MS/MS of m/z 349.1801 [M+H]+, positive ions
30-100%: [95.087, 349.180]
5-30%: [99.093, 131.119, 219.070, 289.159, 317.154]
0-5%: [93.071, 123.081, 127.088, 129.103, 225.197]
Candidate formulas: C16H30ClN2O2P (-1.5 ppm), C13H22F2N6O3 (+1.9 ppm), C15H28N2O5S (+2.7 ppm), C11H27F2N4O4P (-2.8 ppm), C18H30F2S2 (-8.3 ppm); 51 CHNOPSFCl formulas within 10 ppm
So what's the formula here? C15H28N2O5S
Which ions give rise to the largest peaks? 289.159 C13H25N2O3S+; 219.070 C9H15O4S+; 95.087 C7H11+
Functional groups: ester, alcohol, methoxy, tertiary amine, sulfonamide, piperazine
Give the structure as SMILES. O(C)C(=O)C1(CS(=O)(=O)N2CCN(CCO)CC2)CCCCC1
Instrument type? Bruker timsTOF Pro 2
CE: stepped 20/40/60 eV
Collision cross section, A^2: 182.3
